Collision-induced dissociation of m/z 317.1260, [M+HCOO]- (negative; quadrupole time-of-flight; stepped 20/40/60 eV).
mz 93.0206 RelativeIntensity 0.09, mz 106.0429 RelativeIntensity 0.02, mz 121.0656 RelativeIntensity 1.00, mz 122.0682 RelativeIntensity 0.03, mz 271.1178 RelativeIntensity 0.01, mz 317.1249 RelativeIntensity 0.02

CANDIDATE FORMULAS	C9H19F3N4S (-1.7 ppm), C14H16N4O2 (+1.7 ppm), C8H22Cl2N6 (-1.8 ppm), C12H21N2O3P (-4.3 ppm); 20 CHNOPSFCl formulas within 10 ppm
FORMULA	C14H16N4O2
FRAGMENTS	121.0656 C8H9O-; 93.0206 C3HN4-
SMILES	Cc1cc(C)cc(OCC(O)Cn2cnc(C#N)n2)c1
NAME	1-[3-(3,5-dimethylphenoxy)-2-hydroxypropyl]-1H-1,2,4-triazole-3-carbonitrile
